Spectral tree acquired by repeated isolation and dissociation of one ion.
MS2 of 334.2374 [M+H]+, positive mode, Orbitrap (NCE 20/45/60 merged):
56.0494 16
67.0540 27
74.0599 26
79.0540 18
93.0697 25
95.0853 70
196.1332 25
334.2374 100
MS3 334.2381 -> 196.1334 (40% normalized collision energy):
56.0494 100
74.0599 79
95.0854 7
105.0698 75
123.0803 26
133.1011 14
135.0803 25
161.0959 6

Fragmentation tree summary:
C20H32NO3+ -(C9H14O)-> C11H18NO2+
Which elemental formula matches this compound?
C20H31NO3
SMILES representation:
Cc1cccc(C)c1OCC(O)CNC1CCCC12CCOCC2
